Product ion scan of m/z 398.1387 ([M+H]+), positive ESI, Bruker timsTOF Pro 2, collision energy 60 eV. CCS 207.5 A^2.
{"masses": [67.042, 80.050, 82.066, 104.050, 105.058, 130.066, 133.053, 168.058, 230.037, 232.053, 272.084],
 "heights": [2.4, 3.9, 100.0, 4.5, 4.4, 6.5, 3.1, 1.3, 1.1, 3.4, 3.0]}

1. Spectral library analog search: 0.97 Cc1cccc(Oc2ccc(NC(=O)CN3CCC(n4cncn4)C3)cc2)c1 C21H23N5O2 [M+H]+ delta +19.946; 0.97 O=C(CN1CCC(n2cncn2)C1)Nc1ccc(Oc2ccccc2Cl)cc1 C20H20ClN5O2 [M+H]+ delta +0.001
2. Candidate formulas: C18H19N7O2S (-1.7 ppm), C20H20ClN5O2 (+2.2 ppm), C20H25F2NOS2 (-7.9 ppm), C22H23NO4S (-8.4 ppm); 136 CHNOPSFCl formulas within 10 ppm
3. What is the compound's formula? C20H20ClN5O2
4. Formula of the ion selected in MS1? C20H21ClN5O2+
5. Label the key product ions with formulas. 232.053 C13H11ClNO+; 105.058 C7H7N+; 104.050 C7H6N+; 82.066 C5H8N+; 80.050 C5H6N+
6. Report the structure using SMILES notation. O=C(CN1CCC(n2cncn2)C1)Nc1ccc(Oc2cccc(Cl)c2)cc1
